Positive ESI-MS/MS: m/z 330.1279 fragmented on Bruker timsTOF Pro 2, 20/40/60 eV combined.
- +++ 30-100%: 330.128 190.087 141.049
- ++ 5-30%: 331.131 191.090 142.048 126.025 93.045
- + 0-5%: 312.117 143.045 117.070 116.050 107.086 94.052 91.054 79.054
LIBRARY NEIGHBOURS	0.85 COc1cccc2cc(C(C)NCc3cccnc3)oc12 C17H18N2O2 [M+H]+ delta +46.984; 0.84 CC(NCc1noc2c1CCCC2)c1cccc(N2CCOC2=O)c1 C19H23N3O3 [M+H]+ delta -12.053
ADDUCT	[M+H]+
NEUTRAL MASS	329.1198
FORMULA	C17H19N3O2S
SMILES	CSc1ccc(NC(=O)c2cc3c([nH]c2=O)CCCCC3)cn1
